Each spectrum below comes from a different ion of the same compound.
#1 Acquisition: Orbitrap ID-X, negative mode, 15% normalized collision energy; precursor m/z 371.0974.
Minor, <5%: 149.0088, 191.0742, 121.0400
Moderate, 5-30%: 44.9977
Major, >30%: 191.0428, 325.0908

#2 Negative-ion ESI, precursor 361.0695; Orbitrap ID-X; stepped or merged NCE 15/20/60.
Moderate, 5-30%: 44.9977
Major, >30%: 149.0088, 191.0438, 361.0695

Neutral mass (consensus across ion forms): 326.0992 from 371.0974 as [M+HCOO]-, 326.1001 from 361.0695 as [M+Cl]-
Elemental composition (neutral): C14H13F3N4O2. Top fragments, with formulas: from the [M+HCOO]- precursor, 325.0908 C14H12F3N4O2-. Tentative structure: CC(C(=O)NCc1ccncc1)n1nc(C(F)(F)F)ccc1=O.
